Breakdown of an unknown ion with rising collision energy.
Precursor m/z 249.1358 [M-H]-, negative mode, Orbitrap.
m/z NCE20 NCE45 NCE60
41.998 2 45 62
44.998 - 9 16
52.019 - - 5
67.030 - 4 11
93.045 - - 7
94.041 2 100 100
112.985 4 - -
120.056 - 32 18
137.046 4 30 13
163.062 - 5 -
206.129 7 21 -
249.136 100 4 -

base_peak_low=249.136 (C12H17N4O2-); base_peak_high=94.041 (C4H4N3-)
Annotate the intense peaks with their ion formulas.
206.129 C11H16N3O-; 137.046 C5H5N4O-; 120.056 C6H6N3-; 94.041 C4H4N3-; 41.998 CNO-
Determine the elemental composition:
C12H18N4O2
Any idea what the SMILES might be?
CC(Nc1ccc(C(N)=O)nn1)C1CCOCC1
